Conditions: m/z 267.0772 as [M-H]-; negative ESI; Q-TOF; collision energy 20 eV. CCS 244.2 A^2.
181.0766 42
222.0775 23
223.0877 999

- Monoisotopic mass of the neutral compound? 268.0848
- Which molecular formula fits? C15H12N2O3
- Can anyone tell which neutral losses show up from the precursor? CO2 (carbon dioxide) to 223.0877
- Which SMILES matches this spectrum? Cc1ccc(-c2nn(-c3ccccc3)cc2C(=O)O)o1
